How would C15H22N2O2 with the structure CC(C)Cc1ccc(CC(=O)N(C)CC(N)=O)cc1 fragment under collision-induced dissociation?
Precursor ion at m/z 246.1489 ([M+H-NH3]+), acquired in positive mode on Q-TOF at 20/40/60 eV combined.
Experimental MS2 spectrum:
77.039 <11>(C6H5+) 79.054 <9>(C6H7+) 91.055 <29>(C7H7+) 103.054 <10>(C8H7+) 105.070 <81>(C8H9+) 147.117 <100>(C11H15+) 246.149 <6>(C15H20NO2+)
CCS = 163.0
